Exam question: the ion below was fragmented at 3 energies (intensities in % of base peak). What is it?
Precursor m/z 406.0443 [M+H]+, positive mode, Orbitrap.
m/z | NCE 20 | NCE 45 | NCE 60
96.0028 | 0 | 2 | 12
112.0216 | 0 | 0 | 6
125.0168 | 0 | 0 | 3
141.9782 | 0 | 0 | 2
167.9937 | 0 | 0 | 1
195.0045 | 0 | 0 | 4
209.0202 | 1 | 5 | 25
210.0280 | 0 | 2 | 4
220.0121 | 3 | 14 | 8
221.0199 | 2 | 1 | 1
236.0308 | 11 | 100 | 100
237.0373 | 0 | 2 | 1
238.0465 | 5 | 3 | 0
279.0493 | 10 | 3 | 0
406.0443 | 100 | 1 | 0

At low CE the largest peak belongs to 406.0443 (C18H17ClN3O2S2+); by high CE, 236.0308 (C10H10N3S2+) is largest.
fragments: 236.0308 C10H10N3S2+; 220.0121 C10H8N2S2+; 209.0202 C9H9N2S2+; 96.0028 C5H4S+
formula: C18H16ClN3O2S2
class: Phenol ethers
name: GNF-Pf-2618
smiles: c1(Cl)ccc(OCC(=O)N2CCc3nc(-c4csc(C)n4)sc3C2)cc1
